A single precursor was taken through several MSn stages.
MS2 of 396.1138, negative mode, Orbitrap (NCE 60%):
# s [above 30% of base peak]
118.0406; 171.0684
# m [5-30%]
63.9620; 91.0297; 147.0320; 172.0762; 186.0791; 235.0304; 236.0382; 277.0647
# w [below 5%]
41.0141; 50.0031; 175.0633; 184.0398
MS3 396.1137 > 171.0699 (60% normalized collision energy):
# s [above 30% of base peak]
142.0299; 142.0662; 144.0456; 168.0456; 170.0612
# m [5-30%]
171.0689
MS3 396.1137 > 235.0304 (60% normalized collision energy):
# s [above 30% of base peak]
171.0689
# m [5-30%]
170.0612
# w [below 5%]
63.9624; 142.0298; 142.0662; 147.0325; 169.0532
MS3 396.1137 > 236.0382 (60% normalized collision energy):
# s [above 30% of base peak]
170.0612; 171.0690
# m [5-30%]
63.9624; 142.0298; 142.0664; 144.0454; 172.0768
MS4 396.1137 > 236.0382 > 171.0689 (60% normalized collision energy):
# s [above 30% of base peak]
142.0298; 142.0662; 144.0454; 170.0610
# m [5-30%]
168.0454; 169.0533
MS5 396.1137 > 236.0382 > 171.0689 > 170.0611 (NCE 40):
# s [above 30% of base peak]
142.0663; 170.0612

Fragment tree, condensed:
C19H18N5O3S- -(C8H8N4)-> C11H10NO3S- -(HO2S)-> C11H9NO- -(H)-> C11H8NO-
Ion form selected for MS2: [M-H]-. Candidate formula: C19H19N5O3S. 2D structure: CC(NS(=O)(=O)c1cc2c3c(c1)CC(=O)N3CCC2)c1nnc2ccccn12.
